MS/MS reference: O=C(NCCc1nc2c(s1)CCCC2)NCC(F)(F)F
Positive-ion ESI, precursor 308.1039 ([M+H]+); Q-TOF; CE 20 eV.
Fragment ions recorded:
183.0956   999 = C9H15N2S+
209.0748   803 = C10H13N2OS+
308.1047   708 = C12H17F3N3OS+
166.0691   257
185.0924   49
211.0723   46
154.0689   41 = C8H12NS+
Ion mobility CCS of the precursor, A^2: 165.2
